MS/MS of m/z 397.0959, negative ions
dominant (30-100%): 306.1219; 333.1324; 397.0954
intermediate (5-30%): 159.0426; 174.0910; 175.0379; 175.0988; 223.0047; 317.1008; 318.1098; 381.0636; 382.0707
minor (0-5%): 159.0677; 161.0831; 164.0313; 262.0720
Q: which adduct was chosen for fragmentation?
[M-H]-
Candidate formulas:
C17H17F3N4O2S (+1.9 ppm), C17H20F2N4OS2 (-3.7 ppm), C12H23F4N2O4PS (-5.2 ppm); 195 CHNOPSFCl formulas within 10 ppm
Chemical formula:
C17H17F3N4O2S
Can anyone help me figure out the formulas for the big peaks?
381.0636 C16H12F3N4O2S-, 223.0047 C8H6F3O2S-, 175.0988 C9H11N4-
Structure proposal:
CC(C)c1nnc2ccc(NS(=O)(=O)c3ccc(CC(F)(F)F)cc3)cn12
Which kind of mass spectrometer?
Bruker timsTOF Pro 2
Which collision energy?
40 eV
CCS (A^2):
200.4
